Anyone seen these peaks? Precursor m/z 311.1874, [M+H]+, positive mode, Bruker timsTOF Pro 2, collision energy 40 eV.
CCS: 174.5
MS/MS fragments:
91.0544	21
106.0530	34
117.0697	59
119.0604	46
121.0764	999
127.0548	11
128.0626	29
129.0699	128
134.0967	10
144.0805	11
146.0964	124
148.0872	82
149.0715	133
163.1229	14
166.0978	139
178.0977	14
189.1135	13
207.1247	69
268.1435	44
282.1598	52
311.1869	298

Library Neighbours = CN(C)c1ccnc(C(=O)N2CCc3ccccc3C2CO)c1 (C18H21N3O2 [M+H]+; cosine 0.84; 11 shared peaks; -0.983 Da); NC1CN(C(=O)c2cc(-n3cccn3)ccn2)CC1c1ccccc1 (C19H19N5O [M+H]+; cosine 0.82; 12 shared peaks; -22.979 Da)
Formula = C18H22N4O
Precursor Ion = C18H23N4O+
Fragments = 166.0978 C8H12N3O+, 149.0715 C8H9N2O+, 121.0764 C7H9N2+
Groups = amide; secondary amine; benzene ring; pyrrolidine; imidazole
Smiles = c1(C2CNCC2NC(=O)C2CCn3ccnc3C2)ccccc1
